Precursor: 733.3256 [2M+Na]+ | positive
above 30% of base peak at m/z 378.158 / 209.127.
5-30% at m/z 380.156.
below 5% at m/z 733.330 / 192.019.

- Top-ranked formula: C15H25N5O3S
- Tentative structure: CCCc1nnc(NC(=O)N2CCCC(O)(CC(=O)N(C)C)C2)s1
- Instrument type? Bruker timsTOF Pro 2
- Energy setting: stepped 20/40/60 eV
- Collision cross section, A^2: 255.5
